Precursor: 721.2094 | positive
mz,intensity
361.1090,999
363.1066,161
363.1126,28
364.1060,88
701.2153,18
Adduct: [2M+H]+
Formula: C14H21ClN4O3S
Precursor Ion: C28H43Cl2N8O6S2+
Instrument: Bruker timsTOF Pro 2
Collision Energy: 20 eV
Ccs: 241.7
